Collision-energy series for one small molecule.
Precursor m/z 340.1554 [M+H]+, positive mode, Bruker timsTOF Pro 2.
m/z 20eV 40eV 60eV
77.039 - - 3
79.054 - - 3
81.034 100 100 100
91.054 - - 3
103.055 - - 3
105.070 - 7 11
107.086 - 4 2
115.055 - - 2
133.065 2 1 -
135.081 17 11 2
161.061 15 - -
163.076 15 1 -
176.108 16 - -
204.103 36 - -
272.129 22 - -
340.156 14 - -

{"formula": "C20H21NO4", "smiles": "Cc1ccc(OCC(=O)N(Cc2ccco2)Cc2ccco2)cc1C", "name": "2-(3,4-dimethylphenoxy)-N,N-bis[(furan-2-yl)methyl]acetamide"}
